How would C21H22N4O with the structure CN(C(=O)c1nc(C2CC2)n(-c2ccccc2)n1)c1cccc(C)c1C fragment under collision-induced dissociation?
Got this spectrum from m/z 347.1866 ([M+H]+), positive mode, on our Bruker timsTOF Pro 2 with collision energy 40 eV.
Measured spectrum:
(77.0389,7) "C6H5+"
(89.0388,3) "C7H5+"
(117.0450,22)
(134.0972,2) "C9H12N+"
(145.0402,5)
(162.0916,3) "C10H12NO+"
(212.0825,100) "C12H10N3O+"
Ion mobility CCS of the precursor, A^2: 184.1
